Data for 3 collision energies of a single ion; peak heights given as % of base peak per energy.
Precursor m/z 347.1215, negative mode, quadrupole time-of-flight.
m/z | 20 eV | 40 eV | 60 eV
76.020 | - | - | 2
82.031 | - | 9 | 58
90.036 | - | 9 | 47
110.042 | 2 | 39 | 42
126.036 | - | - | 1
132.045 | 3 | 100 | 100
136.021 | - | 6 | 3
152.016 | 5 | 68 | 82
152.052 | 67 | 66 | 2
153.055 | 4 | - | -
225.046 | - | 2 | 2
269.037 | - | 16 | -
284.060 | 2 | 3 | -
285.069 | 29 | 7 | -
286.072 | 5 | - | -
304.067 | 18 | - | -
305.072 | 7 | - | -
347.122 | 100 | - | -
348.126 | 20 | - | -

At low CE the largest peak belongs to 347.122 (C18H17F2N2O3-); by high CE, 132.045 (C8H6NO-) is largest.
ADDUCT	[M-H]-
FRAGMENTS	304.067 C15H10F2N2O3-; 285.069 C15H10FN2O3-; 269.037 C14H6FN2O3-; 152.052 C8H7FNO-; 152.016 C7H3FNO2-; 132.045 C8H6NO-; 110.042 C6H5FN-
FORMULA	C18H18F2N2O3
SMILES	O=C(Nc1cc(F)ccc1OC(C)C)c1cc(NC(C)=O)ccc1F
NAME	5-acetamido-2-fluoro-N-[5-fluoro-2-(propan-2-yloxy)phenyl]benzamide
